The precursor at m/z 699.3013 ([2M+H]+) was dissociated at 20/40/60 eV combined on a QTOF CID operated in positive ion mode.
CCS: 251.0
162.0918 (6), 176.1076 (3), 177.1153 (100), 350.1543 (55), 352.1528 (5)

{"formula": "C17H23N3O3S", "groups": "methoxy; aniline nitrogen; sulfonamide; benzene ring; imidazole", "smiles": "COc1ccc(C)c2c1N(S(=O)(=O)c1cn(C(C)C)cn1)CCC2"}
